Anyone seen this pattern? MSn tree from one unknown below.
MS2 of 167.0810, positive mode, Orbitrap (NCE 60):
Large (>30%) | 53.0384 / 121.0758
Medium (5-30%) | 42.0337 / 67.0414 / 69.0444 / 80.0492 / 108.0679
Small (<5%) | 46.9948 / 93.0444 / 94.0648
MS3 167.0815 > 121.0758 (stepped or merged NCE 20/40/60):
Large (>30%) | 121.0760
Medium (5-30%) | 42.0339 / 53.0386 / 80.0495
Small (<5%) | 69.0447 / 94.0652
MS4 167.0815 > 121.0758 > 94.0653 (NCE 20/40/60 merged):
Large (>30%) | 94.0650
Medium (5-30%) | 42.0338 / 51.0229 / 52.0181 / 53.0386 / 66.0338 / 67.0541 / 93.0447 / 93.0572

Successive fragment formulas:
C8H11N2O2+ -(CH2O2)-> C7H9N2+ -(CHN)-> C6H8N+
What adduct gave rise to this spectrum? [M+H]+. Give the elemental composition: C8H10N2O2. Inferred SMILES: Cc1nccc(CCC(=O)O)n1. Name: 3-(2-methylpyrimidin-4-yl)propanoic acid.
